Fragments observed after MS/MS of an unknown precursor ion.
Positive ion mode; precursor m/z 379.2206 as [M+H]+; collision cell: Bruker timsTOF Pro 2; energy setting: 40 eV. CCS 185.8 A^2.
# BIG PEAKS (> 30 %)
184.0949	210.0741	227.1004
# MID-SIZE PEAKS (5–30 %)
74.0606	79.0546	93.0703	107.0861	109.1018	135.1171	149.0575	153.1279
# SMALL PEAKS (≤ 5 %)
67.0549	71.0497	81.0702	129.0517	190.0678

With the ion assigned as [M+H]+, the free molecule has mass 379.2206 - 1.0073 = 378.2133.
Formula: C18H29F3N2O3, +0.8 ppm, RDBE 4 (one of 47 candidates at 10 ppm).
Sub-formulas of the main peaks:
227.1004 C8H14F3N2O2+, loss of C10H16O
210.0741 C8H11F3NO2+, loss of C10H19NO
184.0949 C7H13F3NO+, loss of C11H17NO2
149.0575 C7H8F3+, loss of C11H22N2O3
135.1171 C10H15+, loss of C8H15F3N2O3
107.0861 C8H11+, loss of C10H19F3N2O3
93.0703 C7H9+, loss of C11H21F3N2O3
Fragment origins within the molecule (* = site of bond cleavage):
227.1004 *NC(=O)N1CCCC(C(O)C(F)(F)F)C1
210.0741 *C(=O)N1CCCC(C(O)C(F)(F)F)C1
184.0949 *N1CCCC(C(O)C(F)(F)F)C1
93.0703 *CC1(*)CCCCC1
Assigned: N-{1-oxaspiro[5.5]undecan-4-yl}-3-(2,2,2-trifluoro-1-hydroxyethyl)piperidine-1-carboxamide / C18H29F3N2O3 / O1CCC(NC(=O)N2CCCC(C(O)C(F)(F)F)C2)CC12CCCCC2
